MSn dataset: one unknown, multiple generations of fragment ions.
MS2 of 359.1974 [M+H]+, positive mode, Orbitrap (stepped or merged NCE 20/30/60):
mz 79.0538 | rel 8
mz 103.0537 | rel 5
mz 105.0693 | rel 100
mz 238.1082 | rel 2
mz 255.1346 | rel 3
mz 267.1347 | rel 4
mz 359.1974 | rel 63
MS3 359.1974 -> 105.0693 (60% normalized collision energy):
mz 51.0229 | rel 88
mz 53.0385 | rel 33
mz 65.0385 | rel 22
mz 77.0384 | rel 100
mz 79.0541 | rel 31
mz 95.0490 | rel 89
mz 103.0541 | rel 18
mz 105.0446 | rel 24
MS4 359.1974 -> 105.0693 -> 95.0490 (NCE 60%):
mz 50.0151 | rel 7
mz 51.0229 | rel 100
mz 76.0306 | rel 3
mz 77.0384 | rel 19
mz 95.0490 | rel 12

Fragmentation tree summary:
C21H23N6+ -(C13H14N6)-> C8H9+
1. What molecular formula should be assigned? C21H22N6
2. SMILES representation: Cc1ccc(CNc2nc(Nc3ccc(C)cc3)c3cnn(C)c3n2)cc1
